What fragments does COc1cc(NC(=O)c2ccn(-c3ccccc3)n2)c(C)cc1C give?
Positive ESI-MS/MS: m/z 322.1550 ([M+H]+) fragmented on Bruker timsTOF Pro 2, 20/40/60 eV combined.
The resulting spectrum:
n|m/e|Int.|ion
1|322.156|62|C19H20N3O2+
2|171.056|999|C10H7N2O+
3|142.053|96|C9H6N2+
4|116.050|172|C8H6N+
5|89.039|40|C7H5+
